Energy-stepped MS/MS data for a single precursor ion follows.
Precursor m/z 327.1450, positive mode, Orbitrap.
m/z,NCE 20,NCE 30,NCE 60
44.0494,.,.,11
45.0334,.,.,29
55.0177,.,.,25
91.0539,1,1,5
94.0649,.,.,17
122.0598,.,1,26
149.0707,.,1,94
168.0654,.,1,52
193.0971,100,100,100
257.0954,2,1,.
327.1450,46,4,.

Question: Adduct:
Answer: [M+H]+
Question: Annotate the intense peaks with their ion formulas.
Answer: 193.0971 C10H13N2O2+, 149.0707 C8H9N2O+, 122.0598 C7H8NO+, 94.0649 C6H8N+, 55.0177 C3H3O+, 44.0494 C2H6N+
Question: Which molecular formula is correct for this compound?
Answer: C17H18N4O3
Question: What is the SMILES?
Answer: O=C(NCCn1cc(-c2ccoc2)cn1)c1noc2c1CCCC2
